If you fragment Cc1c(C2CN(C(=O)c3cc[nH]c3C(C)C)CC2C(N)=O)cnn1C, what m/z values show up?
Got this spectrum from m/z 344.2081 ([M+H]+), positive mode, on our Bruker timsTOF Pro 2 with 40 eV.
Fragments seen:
93.0578 5 C6H7N+
108.0811 16 C7H10N+
109.0776 5 C6H9N2+
121.0526 4
136.0763 100 C8H10NO+
180.1135 3 C9H14N3O+
192.1132 3 C10H14N3O+
209.1398 4 C10H17N4O+
CCS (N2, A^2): 185.4
